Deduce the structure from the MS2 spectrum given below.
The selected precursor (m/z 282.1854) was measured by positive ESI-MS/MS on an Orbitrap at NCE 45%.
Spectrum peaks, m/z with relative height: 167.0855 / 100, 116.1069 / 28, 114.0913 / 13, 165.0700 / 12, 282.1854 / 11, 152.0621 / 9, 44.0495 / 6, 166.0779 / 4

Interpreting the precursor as [M+H]+ gives M = 282.1854 - 1.0073, i.e. 281.1781 Da.
Filtering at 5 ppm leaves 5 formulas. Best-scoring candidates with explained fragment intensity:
C19H23NO +0.6 ppm, 100%
C9H21F2N7O +2.0 ppm, 85%
C11H27N3O3S +2.9 ppm, 27%
Scoring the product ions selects C19H23NO (mass error +0.6 ppm, RDBE 9).
Formulas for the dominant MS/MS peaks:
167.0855 C13H11+, loss of C6H13NO
166.0779 C13H10+, loss of C6H14NO
165.0700 C13H9+, loss of C6H15NO
116.1069 C6H14NO+, loss of C13H10
114.0913 C6H12NO+, loss of C13H12
44.0495 C2H6N+, loss of C17H18O
Fragments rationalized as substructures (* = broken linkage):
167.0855 *C(c1ccccc1)c1ccccc1
166.0779 *C(c1ccccc1)c1ccccc1
165.0700 *C(c1ccccc1)c1ccccc1
116.1069 *OC1CCN(C)CC1
Record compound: diphenylpyraline [C19H23NO] CN1CCC(OC(c2ccccc2)c2ccccc2)CC1
